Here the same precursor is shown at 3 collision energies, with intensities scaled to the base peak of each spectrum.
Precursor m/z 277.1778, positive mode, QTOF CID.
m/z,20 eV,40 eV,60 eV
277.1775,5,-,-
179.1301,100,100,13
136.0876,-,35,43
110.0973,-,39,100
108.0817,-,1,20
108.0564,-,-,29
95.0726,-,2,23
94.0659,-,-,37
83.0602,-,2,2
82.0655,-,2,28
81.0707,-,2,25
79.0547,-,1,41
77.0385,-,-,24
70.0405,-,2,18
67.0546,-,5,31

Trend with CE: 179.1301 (C9H15N4+) dominant early, 110.0973 (C7H12N+) dominant late.
Which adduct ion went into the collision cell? [M+H]+. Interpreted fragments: 179.1301 C9H15N4+, 136.0876 C7H10N3+, 110.0973 C7H12N+, 108.0817 C7H10N+, 108.0564 C5H6N3+, 95.0726 C6H9N+, 94.0659 C6H8N+, 82.0655 C5H8N+. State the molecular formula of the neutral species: C13H20N6O. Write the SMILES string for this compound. CCc1noc(CN2CCCC(Cn3cncn3)C2)n1.
